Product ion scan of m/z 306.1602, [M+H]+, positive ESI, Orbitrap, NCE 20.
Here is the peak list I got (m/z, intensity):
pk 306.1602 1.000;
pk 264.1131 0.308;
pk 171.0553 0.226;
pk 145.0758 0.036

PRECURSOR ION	C19H20N3O+
FRAGMENTS	264.1131 C16H14N3O+, 171.0553 C10H7N2O+, 145.0758 C9H9N2+
NEUTRAL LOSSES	C3H6 (propene) to 264.1131
FORMULA	C19H19N3O
SMILES	C(C)(C)c1cccc(NC(=O)c2ccc(-n3cccn3)cc2)c1
